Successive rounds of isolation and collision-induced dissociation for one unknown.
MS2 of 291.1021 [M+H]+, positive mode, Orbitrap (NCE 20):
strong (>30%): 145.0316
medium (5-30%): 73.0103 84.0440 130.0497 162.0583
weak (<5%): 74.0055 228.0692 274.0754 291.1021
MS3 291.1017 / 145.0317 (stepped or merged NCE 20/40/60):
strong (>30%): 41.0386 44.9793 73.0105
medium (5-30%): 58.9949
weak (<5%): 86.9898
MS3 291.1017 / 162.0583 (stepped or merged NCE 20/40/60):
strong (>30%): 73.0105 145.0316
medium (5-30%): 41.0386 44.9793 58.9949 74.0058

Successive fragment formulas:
C11H19N2O5S+, minus C5H10N2O3 gives C6H9O2S+
C11H19N2O5S+, minus C5H7NO3 gives C6H12NO2S+
Formula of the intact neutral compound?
C11H18N2O5S
Pathway/superclass/class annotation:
Amino acids and Peptides; Small peptides
Proper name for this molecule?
gamma-Glutamyl-S-allylcysteine
Can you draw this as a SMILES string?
C(N)(CCC(=O)NC(CSCC=C)C(=O)O)C(=O)O
What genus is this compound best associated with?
Allium
